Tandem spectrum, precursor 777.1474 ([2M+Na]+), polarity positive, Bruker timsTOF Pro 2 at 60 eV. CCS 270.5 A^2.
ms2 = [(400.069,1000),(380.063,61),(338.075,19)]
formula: C18H11F4N3O2
